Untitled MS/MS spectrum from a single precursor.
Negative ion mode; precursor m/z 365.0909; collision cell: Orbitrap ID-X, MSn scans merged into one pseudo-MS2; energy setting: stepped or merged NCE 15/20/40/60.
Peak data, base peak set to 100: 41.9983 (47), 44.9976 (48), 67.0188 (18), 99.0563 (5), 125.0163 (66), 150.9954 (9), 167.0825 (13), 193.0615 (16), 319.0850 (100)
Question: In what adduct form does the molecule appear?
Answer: [M+HCOO]-
Question: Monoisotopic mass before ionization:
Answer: 320.0928
Question: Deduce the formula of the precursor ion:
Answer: C17H18ClN2O5-
Question: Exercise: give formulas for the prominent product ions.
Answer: 319.0850 C16H16ClN2O3-; 193.0615 C9H9N2O3-; 167.0825 C8H11N2O2-; 150.9954 C8H4ClO-; 125.0163 C7H6Cl-; 99.0563 C4H7N2O-; 67.0188 C4H3O-; 41.9983 CNO-
Question: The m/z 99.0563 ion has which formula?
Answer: C4H7N2O-
Question: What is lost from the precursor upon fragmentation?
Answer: CH2O2 (formic acid from the adduct) to 319.0850
Question: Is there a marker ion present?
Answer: 41.9983 = cyanate
Question: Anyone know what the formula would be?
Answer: C16H17ClN2O3
Question: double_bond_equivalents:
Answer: 9
Question: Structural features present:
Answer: amide; benzene ring; furan; aryl chloride
Question: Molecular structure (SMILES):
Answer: O=C(Cc1ccc(Cl)cc1)NCCCNC(=O)c1ccco1
